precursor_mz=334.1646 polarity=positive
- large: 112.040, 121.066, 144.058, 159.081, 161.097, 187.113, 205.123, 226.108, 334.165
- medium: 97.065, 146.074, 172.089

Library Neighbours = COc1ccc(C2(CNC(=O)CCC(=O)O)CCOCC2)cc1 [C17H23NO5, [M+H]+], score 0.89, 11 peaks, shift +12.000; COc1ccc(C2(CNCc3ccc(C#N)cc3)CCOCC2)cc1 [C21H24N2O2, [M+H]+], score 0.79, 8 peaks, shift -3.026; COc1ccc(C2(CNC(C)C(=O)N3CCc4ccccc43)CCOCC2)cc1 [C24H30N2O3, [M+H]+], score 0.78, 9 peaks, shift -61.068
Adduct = [M+H]+
Formula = C18H23NO5
Smiles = COc1ccc(C2(CNC(=O)C3CC3C(=O)O)CCOCC2)cc1
Instrument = Bruker timsTOF Pro 2
Collision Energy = stepped 20/40/60 eV
Ccs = 180.7
